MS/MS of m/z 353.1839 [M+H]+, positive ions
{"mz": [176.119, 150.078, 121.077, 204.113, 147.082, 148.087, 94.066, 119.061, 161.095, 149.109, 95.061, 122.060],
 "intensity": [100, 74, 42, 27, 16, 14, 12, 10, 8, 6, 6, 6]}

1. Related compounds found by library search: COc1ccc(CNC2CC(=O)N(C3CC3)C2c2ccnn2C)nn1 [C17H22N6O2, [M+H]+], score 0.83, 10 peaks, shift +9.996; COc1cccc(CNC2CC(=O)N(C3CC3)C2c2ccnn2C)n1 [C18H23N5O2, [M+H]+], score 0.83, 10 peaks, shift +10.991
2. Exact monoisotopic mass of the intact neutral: 352.1760
3. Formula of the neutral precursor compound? C17H20N8O
4. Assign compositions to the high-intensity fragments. 204.113 C11H14N3O+; 176.119 C10H14N3+; 150.078 C6H8N5+; 148.087 C8H10N3+; 121.077 C7H9N2+
5. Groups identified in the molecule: lactam; pyrazole; pyrimidine
6. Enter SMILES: Cn1nccc1C1C(Nc2ncnc3c2cnn3C)CC(=O)N1C1CC1
7. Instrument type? Bruker timsTOF Pro 2
8. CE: 40 eV
9. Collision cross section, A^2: 183.4
